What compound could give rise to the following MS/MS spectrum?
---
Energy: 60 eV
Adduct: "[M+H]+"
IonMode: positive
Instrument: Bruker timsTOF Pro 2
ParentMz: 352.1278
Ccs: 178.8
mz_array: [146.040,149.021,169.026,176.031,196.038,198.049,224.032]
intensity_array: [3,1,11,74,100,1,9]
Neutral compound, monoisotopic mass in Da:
351.1195
What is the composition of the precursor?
C17H17F3N3O2+
Q: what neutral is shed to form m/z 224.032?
C6H12N2O
Empirical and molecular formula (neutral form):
C17H16F3N3O2
SMILES:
O=C1CCCC(CNC(=O)c2cnc3ccccc3c2C(F)(F)F)N1
